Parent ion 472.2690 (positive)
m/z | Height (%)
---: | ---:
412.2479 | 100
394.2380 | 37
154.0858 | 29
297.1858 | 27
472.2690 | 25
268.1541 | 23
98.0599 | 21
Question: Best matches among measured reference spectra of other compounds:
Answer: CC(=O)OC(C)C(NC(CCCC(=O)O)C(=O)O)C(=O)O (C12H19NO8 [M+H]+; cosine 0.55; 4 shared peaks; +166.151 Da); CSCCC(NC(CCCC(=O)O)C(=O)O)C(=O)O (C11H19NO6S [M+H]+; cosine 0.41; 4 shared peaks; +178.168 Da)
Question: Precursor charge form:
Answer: [M+H-2H2O]+
Question: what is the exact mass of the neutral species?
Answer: 507.2832
Question: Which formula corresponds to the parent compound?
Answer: C27H41NO8
Question: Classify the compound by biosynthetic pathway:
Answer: Fatty acids; Fatty amides
Question: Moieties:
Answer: ester, amide, alcohol, epoxide
Question: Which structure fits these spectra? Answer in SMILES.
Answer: CC(=O)OC(C)C=CC(=O)NC1CC(C)C(CC=C(C)C=CC2OC(C)(O)CC3(CO3)C2O)OC1C
Question: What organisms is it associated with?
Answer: Burkholderia thailandensis
Question: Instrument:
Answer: Orbitrap ID-X
Question: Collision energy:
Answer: NCE 15%
